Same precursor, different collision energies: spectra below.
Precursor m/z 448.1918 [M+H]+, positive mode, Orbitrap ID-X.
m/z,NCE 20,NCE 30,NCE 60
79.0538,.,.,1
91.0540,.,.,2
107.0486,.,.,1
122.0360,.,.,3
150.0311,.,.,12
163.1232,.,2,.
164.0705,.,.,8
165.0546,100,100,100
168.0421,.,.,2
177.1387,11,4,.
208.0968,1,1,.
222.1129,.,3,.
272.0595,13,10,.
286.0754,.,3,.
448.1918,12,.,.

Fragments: 272.0595 C11H14NO5S+; 177.1387 C11H17N2+; 165.0546 C9H9O3+; 150.0311 C8H6O3+
Formula: C22H29N3O5S
Smiles: COc1cccc(OC)c1C(=O)NCCS(=O)(=O)N1CCN(Cc2ccccc2)CC1
